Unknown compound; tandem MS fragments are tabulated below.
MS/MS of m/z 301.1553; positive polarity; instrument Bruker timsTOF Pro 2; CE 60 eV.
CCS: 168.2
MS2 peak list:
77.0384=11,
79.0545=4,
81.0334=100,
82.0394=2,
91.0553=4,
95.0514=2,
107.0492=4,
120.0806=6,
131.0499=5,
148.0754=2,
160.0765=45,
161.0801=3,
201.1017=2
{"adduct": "[M+H]+", "formula": "C17H20N2O3", "smiles": "O=C(Cc1ccccc1O)N1CCN(Cc2ccco2)CC1", "name": "1-{4-[(furan-2-yl)methyl]piperazin-1-yl}-2-(2-hydroxyphenyl)ethan-1-one"}
